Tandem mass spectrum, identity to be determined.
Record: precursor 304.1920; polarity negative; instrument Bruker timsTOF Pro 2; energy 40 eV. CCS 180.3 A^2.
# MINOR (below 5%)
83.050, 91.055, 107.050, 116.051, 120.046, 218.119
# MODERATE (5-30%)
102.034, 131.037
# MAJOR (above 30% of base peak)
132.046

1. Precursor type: [M-H]-
2. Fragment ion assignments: 132.046 C8H6NO-; 131.037 C8H5NO-; 102.034 C7H4N-
3. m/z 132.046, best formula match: C8H6NO-
4. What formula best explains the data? C18H27NO3
5. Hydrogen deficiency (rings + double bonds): 6
6. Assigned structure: CC(C)(C)OCc1ccccc1C(=O)NCC1CCCC1O
7. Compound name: 2-[(tert-butoxy)methyl]-N-{[(1R,2S)-2-hydroxycyclopentyl]methyl}benzamide
